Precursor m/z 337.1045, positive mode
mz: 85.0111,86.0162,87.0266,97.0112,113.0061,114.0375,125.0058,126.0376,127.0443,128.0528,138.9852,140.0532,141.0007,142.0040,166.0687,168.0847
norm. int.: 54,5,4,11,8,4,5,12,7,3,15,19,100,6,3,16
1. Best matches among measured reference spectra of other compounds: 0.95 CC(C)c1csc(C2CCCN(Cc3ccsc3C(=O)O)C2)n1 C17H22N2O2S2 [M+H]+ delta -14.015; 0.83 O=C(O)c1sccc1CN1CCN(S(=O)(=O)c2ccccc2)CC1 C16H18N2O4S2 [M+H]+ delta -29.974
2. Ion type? [M+H]+
3. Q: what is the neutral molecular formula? C16H20N2O2S2
4. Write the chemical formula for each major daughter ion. 168.0847 C9H14NS+; 141.0007 C6H5O2S+; 140.0532 C7H10NS+; 138.9852 C6H3O2S+; 126.0376 C6H8NS+; 113.0061 C5H5OS+; 97.0112 C5H5S+; 85.0111 C4H5S+
5. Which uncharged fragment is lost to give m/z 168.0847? C7H7NO2S
6. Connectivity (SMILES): Cc1nc(C2CCCN(Cc3ccsc3C(=O)O)C2)sc1C
7. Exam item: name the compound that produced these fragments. 3-{[3-(4,5-dimethyl-1,3-thiazol-2-yl)piperidin-1-yl]methyl}thiophene-2-carboxylic acid
8. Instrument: Bruker timsTOF Pro 2
9. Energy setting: 60 eV
10. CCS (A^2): 171.1
